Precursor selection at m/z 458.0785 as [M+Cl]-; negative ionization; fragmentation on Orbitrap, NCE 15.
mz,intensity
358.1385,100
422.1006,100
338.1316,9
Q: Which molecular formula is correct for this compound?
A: C19H22FN3O3S2
Q: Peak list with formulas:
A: 422.1006 C19H21FN3O3S2-, 358.1385 C19H21FN3OS-
Q: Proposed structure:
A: CC(C)Sc1ccc(CC(=O)Nc2cc3c(cc2F)N(C)S(=O)(=O)N3C)cc1
